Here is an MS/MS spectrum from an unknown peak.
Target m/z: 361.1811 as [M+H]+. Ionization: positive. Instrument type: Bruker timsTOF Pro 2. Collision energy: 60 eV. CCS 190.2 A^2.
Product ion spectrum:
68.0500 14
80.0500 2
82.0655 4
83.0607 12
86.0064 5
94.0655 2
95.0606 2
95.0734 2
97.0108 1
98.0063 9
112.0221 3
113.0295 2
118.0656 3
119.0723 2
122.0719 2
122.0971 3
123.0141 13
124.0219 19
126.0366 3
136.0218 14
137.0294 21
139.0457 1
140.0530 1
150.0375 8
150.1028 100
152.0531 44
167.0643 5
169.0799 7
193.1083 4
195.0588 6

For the [M+H]+ case the neutral comes to 361.1811 - 1.0073 = 360.1738 Da.
Mass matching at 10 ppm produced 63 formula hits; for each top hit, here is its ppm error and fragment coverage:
C14H25FN6O2S -1.5 ppm, 96%
C17H24N6OS +1.6 ppm, 96%
C15H29N4O2PS -2.9 ppm, 97%
C16H29ClN4OS -3.4 ppm, 96%
Fragment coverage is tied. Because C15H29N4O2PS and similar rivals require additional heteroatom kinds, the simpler C17H24N6OS is chosen (+1.6 ppm; RDBE 9).
Going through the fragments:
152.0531 C8H10NS+, loss of C9H15N5O
150.1028 C8H12N3+, loss of C9H13N3OS
137.0294 C7H7NS+, loss of C10H18N5O
136.0218 C7H6NS+, loss of C10H19N5O
124.0219 C6H6NS+, loss of C11H19N5O
123.0141 C6H5NS+, loss of C11H20N5O
98.0063 C4H4NS+, loss of C13H21N5O
83.0607 C4H7N2+, loss of C13H18N4OS
68.0500 C4H6N+, loss of C13H19N5OS
Annotation: CCc1nc2n(n1)CCCC2NC(=O)N1CCC(c2nccs2)CC1, C17H24N6OS
